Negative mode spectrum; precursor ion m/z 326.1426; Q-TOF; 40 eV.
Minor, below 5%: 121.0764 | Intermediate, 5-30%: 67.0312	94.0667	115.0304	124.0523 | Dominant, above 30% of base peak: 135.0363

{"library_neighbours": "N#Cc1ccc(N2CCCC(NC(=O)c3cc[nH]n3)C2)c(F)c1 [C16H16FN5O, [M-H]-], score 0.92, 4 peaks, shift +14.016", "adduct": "[M-H]-", "neutral_mass": "327.1495", "candidate_formulas": "C17H18FN5O (+1.0 ppm), C16H25NO4S (-1.7 ppm), C17H26FNS2 (+2.5 ppm), C9H25N7O2S2 (-3.8 ppm), C16H22FNO5 (+5.1 ppm); 36 CHNOPSFCl formulas within 10 ppm", "formula": "C17H18FN5O", "fragments": "135.0363 C7H4FN2-, 124.0523 C5H6N3O-, 115.0304 C7H3N2-", "groups": "amide, aniline nitrogen, nitrile, benzene ring, piperidine, pyrazole, aryl fluoride", "smiles": "CNC(=O)c1ccn(C2CCCN(c3cccc(F)c3C#N)C2)n1", "name": "1-[1-(2-cyano-3-fluorophenyl)piperidin-3-yl]-N-methyl-1H-pyrazole-3-carboxamide"}
